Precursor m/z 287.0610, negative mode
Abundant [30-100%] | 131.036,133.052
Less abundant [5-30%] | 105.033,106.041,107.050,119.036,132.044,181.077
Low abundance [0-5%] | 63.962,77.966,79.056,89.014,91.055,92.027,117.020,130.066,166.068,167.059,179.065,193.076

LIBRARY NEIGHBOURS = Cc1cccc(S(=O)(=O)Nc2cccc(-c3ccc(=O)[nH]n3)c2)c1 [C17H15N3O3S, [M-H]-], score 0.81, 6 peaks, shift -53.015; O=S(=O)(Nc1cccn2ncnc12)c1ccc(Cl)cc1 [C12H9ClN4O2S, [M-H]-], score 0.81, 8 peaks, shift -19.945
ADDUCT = [M-H]-
FORMULA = C13H12N4O2S
GROUPS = sulfonamide, benzene ring, pyridine
SMILES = Cc1cccc(S(=O)(=O)Nc2ccc3nncn3c2)c1
INSTRUMENT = Bruker timsTOF Pro 2
COLLISION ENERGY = 60 eV
CCS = 164.7
